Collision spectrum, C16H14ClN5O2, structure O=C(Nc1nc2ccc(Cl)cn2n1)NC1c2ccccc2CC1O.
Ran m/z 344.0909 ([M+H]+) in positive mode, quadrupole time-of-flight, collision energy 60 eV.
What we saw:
195.0072/100% "C7H4ClN4O+"
105.0703/63% "C8H9+"
169.0281/55%
79.0548/34% "C6H7+"
133.0652/29% "C9H9O+"
77.0393/27% "C6H5+"
103.0548/26% "C8H7+"
115.0548/23% "C9H7+"
134.0603/20% "C8H8NO+"
127.0061/18%
91.0548/12% "C7H7+"
99.9956/11%
92.0374/10%
160.0387/10%
159.0306/8% "C7H3N4O+"
152.0011/7% "C6H3ClN3+"
